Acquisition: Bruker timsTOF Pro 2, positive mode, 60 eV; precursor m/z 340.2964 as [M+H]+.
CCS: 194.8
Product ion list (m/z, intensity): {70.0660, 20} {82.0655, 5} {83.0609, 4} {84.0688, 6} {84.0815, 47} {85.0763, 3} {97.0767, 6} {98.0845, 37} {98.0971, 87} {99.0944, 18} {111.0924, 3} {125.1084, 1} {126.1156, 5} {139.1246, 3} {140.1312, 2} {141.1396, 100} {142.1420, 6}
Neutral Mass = 339.2886
Formula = C19H37N3O2
Smiles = CCC1(CC)C(NC(=O)CCN2CCN(C(C)C)CC2)CC1OC
